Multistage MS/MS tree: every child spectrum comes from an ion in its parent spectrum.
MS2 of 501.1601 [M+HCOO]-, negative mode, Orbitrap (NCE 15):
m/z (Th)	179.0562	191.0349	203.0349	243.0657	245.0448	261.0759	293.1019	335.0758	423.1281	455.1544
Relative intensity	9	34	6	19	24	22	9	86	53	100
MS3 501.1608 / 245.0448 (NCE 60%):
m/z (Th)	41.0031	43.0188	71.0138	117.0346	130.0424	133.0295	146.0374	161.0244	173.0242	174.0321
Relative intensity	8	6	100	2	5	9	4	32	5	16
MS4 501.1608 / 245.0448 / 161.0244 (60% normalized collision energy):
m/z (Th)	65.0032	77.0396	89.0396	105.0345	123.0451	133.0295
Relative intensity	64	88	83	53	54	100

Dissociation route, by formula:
C22H29O13-, minus C9H20O8 gives C13H9O5-, minus C4H4O2 gives C9H5O3-
Predicted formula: C21H28O11. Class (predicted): Fatty Acyls / Fatty acyl glycosides. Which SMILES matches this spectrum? COc1cc2oc(=O)ccc2cc1C(OC1OC(CO)C(O)C(O)C1O)C(O)C(C)(C)O.
